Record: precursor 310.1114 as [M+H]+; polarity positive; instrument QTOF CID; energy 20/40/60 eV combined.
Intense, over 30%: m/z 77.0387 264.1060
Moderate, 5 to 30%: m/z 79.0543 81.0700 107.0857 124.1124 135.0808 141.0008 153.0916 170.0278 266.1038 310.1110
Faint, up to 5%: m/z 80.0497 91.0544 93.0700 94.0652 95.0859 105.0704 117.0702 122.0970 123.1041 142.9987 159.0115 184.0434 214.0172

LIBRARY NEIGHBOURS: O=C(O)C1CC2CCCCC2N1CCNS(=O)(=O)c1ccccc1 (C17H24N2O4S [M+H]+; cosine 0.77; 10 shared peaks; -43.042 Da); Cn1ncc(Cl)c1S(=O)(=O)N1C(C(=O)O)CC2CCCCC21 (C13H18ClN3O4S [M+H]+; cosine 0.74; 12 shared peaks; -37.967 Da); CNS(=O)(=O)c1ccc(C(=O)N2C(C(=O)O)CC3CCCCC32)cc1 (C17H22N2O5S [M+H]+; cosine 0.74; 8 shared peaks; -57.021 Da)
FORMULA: C15H19NO4S
FRAGMENTS: 264.1060 C14H18NO2S+; 79.0543 C6H7+; 77.0387 C6H5+
NEUTRAL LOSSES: CH2O2 (formic acid (or H2O + CO)) to 264.1060
DIAGNOSTIC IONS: 77.0387 = phenyl
GROUPS: carboxylic acid; sulfonamide; benzene ring; pyrrolidine
SMILES: O=C(O)C1CC2CCCCC2N1S(=O)(=O)c1ccccc1
